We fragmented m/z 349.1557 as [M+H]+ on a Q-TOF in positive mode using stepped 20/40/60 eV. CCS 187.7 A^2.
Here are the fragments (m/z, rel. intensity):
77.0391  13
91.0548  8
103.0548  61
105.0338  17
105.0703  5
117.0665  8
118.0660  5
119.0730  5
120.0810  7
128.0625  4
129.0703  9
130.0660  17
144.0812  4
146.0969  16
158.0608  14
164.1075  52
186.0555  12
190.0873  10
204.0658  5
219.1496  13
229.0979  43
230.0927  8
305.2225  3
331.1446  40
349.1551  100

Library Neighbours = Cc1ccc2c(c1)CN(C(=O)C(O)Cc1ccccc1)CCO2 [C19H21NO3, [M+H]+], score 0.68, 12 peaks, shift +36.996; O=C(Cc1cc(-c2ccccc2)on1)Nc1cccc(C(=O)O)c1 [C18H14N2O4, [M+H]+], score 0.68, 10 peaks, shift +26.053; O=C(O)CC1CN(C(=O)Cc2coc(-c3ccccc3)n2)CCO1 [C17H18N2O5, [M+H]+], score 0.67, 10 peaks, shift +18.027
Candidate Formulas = C14H20N8OS (+1.0 ppm), C21H20N2O3 (+3.0 ppm), C13H27F2O6P (-8.4 ppm), C11H24N8OS2 (-8.7 ppm); 69 CHNOPSFCl formulas within 10 ppm
Formula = C21H20N2O3
Neutral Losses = H2O (water) to 331.1446
Diagnostic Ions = 77.0391 = phenyl
Groups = amide, benzene ring, morpholine
Smiles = C(C(=O)N1CCOC(c2ccccc2)C1)c1coc(-c2ccccc2)n1
